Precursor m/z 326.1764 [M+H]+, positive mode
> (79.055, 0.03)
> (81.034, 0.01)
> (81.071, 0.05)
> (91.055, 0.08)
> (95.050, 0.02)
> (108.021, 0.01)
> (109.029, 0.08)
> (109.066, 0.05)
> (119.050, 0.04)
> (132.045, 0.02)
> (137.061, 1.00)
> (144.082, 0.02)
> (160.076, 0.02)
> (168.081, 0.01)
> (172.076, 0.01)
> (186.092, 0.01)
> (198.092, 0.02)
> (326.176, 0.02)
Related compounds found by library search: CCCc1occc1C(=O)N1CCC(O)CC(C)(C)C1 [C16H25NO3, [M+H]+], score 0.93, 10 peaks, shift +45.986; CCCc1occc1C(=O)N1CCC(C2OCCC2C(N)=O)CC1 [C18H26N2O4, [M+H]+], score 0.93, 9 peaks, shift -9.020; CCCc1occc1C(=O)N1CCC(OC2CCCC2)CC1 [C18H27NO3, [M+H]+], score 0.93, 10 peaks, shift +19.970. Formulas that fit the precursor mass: C12H25ClFN5O2 (+3.2 ppm), C12H28ClN5OS (-3.6 ppm), C20H23NO3 (+4.1 ppm), C18H25F2NS (+4.8 ppm), C13H20FN7O2 (+8.8 ppm); 28 CHNOPSFCl formulas within 10 ppm. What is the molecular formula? C20H23NO3. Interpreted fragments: 137.061 C8H9O2+; 109.066 C7H9O+; 109.029 C6H5O2+; 91.055 C7H7+; 81.071 C6H9+. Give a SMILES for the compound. c1ccc2c(c1)N(C(=O)c1ccoc1CCC)CC21CCOCC1. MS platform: Bruker timsTOF Pro 2. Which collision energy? 40 eV.
